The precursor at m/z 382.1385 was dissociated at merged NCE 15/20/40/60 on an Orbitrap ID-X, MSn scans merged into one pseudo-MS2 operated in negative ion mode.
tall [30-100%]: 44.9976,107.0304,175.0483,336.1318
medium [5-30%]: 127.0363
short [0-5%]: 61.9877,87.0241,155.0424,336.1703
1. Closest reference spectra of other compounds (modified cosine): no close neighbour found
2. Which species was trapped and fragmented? [M+HCOO]-
3. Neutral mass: 337.1402
4. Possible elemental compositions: C17H18F3N3O (+0.3 ppm), C15H23N5S2 (+2.4 ppm), C14H25ClFN3OS (+3.6 ppm), C20H17F2N3 (+3.7 ppm), C13H20N7O2P (-3.9 ppm); 23 CHNOPSFCl formulas within 5 ppm
5. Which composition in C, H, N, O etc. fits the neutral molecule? C17H18F3N3O
6. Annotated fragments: 336.1318 C17H17F3N3O-, 175.0483 C7H6F3N2-, 155.0424 C7H5F2N2-
7. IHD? 9
8. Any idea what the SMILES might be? Cc1ccccc1C(=O)NCCn1nc(C(F)(F)F)cc1C1CC1
